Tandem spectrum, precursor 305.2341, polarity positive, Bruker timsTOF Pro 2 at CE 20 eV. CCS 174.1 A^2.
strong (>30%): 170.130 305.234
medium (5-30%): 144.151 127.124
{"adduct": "[M+H]+", "neutral_mass": "304.2263", "precursor_ion": "C17H29N4O+", "fragments": "170.130 C8H16N3O+; 144.151 C7H18N3+; 127.124 C7H15N2+", "formula": "C17H28N4O", "smiles": "CCc1ccccc1CNC(=O)NCC1CN(C)CCN1C"}
